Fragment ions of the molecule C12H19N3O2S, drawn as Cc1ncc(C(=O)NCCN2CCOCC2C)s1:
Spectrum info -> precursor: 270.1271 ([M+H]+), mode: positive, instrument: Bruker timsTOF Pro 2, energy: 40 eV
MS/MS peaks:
LARGE [over 30%]: 98.006 [C4H4NS+] 126.001 [C5H4NOS+] 169.044 [C7H9N2OS+] | SMALL [up to 5%]: 128.107 [C7H14NO+] 171.040
